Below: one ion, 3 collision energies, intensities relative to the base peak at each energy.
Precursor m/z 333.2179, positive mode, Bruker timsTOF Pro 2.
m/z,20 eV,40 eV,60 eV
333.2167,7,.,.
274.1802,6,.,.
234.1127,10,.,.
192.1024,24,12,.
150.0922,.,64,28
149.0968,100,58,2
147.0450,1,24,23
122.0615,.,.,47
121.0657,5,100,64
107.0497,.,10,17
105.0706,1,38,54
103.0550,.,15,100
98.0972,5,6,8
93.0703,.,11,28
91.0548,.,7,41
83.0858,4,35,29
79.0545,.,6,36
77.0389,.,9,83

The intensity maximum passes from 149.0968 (C10H13O+) at low energy to 103.0550 (C8H7+) at high energy.
Which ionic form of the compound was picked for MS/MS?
[M+H]+
Key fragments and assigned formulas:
192.1024 C11H14NO2+; 150.0922 C9H12NO+; 149.0968 C10H13O+; 147.0450 C9H7O2+; 121.0657 C8H9O+; 107.0497 C7H7O+; 105.0706 C8H9+; 103.0550 C8H7+
Give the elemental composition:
C19H28N2O3
Putative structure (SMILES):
CCOc1ccccc1C(CC(=O)NC1CCCCC1)NC(C)=O
